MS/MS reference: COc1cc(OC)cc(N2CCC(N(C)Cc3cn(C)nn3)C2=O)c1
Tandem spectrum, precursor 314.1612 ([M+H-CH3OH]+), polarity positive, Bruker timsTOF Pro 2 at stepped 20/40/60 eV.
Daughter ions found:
masses: [82.040, 91.055, 110.072, 117.071, 144.081, 153.078, 162.092, 314.162]
heights: [3, 7, 100, 4, 4, 66, 42, 14]
ann: ["C3H4N3+", "C7H7+", "C5H8N3+", null, "C10H10N+", "C6H9N4O+", "C10H12NO+", "C16H20N5O2+"]
CCS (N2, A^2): 174.9
